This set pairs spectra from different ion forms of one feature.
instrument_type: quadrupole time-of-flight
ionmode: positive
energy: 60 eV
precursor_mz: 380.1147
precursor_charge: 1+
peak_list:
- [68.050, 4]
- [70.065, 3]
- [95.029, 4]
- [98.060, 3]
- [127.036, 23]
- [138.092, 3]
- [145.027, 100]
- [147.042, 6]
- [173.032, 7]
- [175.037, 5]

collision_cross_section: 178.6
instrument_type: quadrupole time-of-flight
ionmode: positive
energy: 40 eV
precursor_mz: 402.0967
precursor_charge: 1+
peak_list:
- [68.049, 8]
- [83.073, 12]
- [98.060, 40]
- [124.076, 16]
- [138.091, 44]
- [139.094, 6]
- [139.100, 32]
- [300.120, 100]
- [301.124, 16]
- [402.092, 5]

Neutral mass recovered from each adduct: 379.1074 from 380.1147 as [M+H]+, 379.1075 from 402.0967 as [M+Na]+.
formula: C16H20F3NO4S
fragments: from the [M+Na]+ precursor, 300.120 C15H17F3NO2+, 139.100 C8H13NO+, 138.091 C8H12NO+, 124.076 C7H10NO+, 98.060 C5H8NO+
smiles: CC(CS(C)(=O)=O)N(C(=O)COc1ccc(C(F)(F)F)cc1)C1CC1
